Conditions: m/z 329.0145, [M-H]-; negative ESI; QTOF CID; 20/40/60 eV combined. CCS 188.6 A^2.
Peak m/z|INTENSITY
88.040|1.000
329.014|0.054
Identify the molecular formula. C12H15BrN2O4. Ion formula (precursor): C12H14BrN2O4-. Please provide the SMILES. COc1cc(Br)ccc1CNC(=O)NCCC(=O)O.
